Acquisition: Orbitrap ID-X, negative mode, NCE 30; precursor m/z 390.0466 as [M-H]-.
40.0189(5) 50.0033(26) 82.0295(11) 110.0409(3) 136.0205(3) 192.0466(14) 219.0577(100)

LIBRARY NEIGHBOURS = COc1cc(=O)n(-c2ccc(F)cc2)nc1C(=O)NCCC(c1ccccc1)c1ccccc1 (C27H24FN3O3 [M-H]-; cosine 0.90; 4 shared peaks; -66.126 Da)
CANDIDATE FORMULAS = C18H12ClF2N3O3 (+0.9 ppm), C12H15F5N3O2PS (-1.0 ppm), C10H18F5NO5S2 (-2.0 ppm); 94 CHNOPSFCl formulas within 5 ppm
FORMULA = C18H12ClF2N3O3
FRAGMENTS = 219.0577 C11H8FN2O2-; 136.0205 C7H3FNO-; 110.0409 C6H5FN-
GROUPS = amide, methoxy, benzene ring, aryl fluoride, aryl chloride
SMILES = COc1cc(=O)n(-c2ccc(F)cc2)nc1C(=O)Nc1ccc(F)c(Cl)c1
